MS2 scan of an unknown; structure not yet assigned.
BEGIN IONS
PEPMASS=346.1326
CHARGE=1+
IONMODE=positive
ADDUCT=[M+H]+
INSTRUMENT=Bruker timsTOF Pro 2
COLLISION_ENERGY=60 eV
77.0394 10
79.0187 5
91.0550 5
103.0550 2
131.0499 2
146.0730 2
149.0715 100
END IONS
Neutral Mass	345.1244
Fragments	149.0715 C8H9N2O+; 91.0550 C7H7+; 77.0394 C6H5+
Formula	C18H20ClN3O2
Name	7-chloro-6-methoxy-2-{4H,5H,6H,7H-pyrazolo[1,5-a]pyridine-2-carbonyl}-1,2,3,4-tetrahydroisoquinoline
Smiles	COc1cc2c(cc1Cl)CN(C(=O)c1cc3n(n1)CCCC3)CC2
